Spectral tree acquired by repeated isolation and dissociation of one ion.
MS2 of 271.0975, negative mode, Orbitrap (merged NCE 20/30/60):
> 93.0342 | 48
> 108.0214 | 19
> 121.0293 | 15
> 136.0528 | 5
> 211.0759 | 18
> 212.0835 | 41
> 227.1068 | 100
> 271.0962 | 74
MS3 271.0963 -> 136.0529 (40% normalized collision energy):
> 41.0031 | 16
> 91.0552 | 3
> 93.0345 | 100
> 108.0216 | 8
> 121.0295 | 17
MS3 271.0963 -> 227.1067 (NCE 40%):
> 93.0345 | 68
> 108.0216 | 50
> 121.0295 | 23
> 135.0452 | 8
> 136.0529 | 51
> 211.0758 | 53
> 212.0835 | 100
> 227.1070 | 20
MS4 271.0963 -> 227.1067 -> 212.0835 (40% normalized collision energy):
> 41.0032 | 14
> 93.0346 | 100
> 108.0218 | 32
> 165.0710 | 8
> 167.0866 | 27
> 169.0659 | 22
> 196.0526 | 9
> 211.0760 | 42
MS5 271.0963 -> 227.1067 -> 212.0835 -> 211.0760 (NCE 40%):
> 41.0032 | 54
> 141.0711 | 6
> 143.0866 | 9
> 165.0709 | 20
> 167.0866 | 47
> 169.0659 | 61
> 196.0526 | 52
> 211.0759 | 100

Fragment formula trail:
C16H15O4- -(C8H7O2)-> C8H8O2-
C16H15O4- -(CO2)-> C15H15O2- -(CH3)-> C14H12O2- -(H)-> C14H11O2-
1. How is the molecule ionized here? [M-H]-
2. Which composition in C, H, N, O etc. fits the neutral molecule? C16H16O4
3. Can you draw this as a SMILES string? COc1cc(O)c(C(=O)O)c(CCc2ccccc2)c1
